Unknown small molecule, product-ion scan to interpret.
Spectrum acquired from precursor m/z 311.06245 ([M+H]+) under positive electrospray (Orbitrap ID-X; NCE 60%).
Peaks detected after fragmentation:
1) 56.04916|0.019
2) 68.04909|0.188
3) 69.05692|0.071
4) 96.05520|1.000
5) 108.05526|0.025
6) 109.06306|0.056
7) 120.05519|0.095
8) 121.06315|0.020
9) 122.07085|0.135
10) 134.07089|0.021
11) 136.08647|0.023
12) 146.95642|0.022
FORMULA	C12H14N4O2S2
SMILES	c1(S(=O)(=O)N2CCN(c3ncccn3)CC2)cccs1
